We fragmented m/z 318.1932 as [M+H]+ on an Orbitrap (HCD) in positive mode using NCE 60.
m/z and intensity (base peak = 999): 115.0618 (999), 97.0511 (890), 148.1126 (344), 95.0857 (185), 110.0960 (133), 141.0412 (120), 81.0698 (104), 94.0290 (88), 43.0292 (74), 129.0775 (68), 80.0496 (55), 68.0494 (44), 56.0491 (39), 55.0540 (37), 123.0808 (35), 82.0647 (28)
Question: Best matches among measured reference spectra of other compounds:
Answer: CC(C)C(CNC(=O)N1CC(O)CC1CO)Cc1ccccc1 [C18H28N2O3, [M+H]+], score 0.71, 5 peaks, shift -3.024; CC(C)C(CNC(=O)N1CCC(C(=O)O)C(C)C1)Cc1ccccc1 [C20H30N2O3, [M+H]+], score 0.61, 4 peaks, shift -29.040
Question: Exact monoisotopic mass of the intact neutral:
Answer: 317.1852
Question: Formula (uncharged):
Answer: C16H23N5O2
Question: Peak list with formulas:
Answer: 148.1126 C10H14N+, 141.0412 C4H5N4O2+, 115.0618 C3H7N4O+, 97.0511 C3H5N4+, 95.0857 C7H11+
Question: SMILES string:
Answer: COCc1nc(NC(=O)CC2(n3cccc3)CCCCC2)n[nH]1
